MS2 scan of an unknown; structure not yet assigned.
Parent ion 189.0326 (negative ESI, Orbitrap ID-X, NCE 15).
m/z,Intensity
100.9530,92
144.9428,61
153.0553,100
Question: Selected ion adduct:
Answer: [M+Cl]-
Question: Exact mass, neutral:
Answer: 154.0630
Question: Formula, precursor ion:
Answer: C8H10ClO3-
Question: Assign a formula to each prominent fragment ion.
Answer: 153.0553 C8H9O3-
Question: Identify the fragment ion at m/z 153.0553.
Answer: C8H9O3-
Question: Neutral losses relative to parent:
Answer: ClH (hydrogen chloride) to 153.0553
Question: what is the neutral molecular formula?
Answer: C8H10O3
Question: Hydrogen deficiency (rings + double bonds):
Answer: 4
Question: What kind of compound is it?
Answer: Tyrosols and derivatives
Question: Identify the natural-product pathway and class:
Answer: Shikimates and Phenylpropanoids > Phenylethanoids (C6-C2)
Question: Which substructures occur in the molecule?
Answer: phenol, alcohol, benzene ring
Question: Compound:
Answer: Hydroxytyrosol
Question: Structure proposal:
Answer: OCCc1ccc(O)c(O)c1
